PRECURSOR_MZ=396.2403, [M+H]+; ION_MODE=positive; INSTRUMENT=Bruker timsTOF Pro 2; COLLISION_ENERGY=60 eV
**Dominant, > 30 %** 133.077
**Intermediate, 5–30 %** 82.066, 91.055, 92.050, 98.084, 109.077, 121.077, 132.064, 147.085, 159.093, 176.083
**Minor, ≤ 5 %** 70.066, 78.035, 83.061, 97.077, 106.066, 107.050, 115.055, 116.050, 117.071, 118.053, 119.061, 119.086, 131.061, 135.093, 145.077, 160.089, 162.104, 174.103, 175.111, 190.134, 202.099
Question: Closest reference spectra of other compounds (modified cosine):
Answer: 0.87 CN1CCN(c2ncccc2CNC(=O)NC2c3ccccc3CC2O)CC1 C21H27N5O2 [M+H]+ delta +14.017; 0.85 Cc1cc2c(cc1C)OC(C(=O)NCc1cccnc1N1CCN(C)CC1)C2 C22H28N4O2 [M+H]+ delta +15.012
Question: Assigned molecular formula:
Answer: C22H29N5O2
Question: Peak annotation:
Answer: 133.077 C8H9N2+, 121.077 C7H9N2+, 92.050 C6H6N+
Question: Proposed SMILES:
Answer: COc1cccc2c1CCC2NC(=O)NCc1cccnc1N1CCN(C)CC1
